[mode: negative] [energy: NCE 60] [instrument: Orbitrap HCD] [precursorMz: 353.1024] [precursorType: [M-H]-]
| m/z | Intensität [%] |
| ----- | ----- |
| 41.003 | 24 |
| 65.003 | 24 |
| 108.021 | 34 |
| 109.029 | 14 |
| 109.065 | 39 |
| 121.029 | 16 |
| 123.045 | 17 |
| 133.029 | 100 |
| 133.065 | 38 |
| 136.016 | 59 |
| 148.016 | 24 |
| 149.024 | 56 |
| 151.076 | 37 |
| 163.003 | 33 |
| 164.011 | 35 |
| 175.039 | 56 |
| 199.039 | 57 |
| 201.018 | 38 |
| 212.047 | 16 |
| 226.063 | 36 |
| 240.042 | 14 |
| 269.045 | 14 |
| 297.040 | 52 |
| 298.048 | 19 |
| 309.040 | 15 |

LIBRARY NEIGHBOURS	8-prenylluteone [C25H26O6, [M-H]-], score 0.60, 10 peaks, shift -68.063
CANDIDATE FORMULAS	C10H16F2N6O6 (-0.7 ppm), C13H21ClF2N4OS (+1.2 ppm), C18H20F2O3S (-1.3 ppm), C20H18O6 (-1.9 ppm), C21H22OS2 (-4.3 ppm); 50 CHNOPSFCl formulas within 5 ppm
FORMULA	C20H18O6
FRAGMENTS	297.040 C16H9O6-, 226.063 C14H10O3-, 199.039 C12H7O3-, 175.039 C10H7O3-, 149.024 C8H5O3-, 148.016 C8H4O3-, 133.029 C8H5O2-, 108.021 C6H4O2-
NEUTRAL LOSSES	C4H8 (butene) to 297.040
CLASS	Phenylpropanoids and polyketides / Isoflavonoids
NP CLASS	Shikimates and Phenylpropanoids; Isoflavonoids
SMILES	CC(C)=CCc1c(O)cc(O)c2c(=O)c(-c3ccc(O)cc3O)coc12
NAME	2,3-Dehydrokievitone
